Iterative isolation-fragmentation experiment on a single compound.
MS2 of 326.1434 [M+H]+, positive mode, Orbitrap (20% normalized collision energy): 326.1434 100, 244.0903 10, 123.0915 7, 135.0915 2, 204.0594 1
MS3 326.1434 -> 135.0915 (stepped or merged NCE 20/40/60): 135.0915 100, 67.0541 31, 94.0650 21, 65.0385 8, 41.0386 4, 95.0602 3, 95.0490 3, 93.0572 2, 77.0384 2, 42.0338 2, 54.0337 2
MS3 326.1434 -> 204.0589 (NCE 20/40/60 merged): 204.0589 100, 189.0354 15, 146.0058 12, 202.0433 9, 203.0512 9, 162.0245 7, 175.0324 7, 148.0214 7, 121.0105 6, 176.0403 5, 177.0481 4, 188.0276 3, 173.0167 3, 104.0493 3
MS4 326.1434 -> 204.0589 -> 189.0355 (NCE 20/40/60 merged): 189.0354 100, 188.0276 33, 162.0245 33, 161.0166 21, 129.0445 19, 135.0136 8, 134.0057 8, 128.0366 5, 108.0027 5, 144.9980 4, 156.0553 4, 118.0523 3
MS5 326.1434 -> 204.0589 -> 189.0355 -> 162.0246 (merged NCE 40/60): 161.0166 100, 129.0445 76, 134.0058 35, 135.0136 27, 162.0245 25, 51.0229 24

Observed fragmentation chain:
C17H20N5S+ -(C9H9N3S)-> C8H11N2+
C17H20N5S+ -(C7H10N2)-> C10H10N3S+ -(CH3)-> C9H7N3S+ -(CHN)-> C8H6N2S+
Which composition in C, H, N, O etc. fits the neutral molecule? C17H19N5S
Which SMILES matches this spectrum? Cc1nccn1CC1CN(c2ncnc3sc4c(c23)CCC4)C1
